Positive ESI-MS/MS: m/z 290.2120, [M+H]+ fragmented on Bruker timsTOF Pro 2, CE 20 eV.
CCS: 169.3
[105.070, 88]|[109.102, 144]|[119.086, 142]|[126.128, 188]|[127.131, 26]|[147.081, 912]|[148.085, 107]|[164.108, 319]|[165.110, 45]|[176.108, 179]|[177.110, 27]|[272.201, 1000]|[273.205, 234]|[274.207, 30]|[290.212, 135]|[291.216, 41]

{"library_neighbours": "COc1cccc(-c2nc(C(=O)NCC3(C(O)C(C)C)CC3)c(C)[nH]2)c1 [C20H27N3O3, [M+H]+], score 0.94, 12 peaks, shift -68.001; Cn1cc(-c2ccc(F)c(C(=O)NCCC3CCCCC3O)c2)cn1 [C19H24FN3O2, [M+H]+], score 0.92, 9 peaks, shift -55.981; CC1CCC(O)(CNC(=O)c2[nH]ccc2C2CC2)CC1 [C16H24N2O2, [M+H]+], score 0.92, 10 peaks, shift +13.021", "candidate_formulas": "C11H27N7S (-0.5 ppm), C18H27NO2 (+1.9 ppm), C13H28ClN5 (+4.8 ppm), C15H31NO2S (-9.8 ppm); 6 CHNOPSFCl formulas within 10 ppm", "formula": "C18H27NO2", "fragments": "272.201 C18H26NO+; 164.108 C10H14NO+; 147.081 C10H11O+", "smiles": "Cc1ccc(CCC(=O)NCC2(C)CCCCC2O)cc1"}
